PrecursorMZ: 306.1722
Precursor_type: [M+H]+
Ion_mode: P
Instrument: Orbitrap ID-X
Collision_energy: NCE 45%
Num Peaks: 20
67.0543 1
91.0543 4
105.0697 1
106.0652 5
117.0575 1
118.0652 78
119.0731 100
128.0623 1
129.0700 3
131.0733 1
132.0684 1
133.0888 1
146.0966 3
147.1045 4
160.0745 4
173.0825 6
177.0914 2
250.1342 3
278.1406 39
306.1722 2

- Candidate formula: C18H19N5
- Groups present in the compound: aniline nitrogen, benzene ring, pyridine
- Can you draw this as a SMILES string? c1cc(NCc2ccc(C3CCC3)nc2)cc(-c2ncn[nH]2)c1
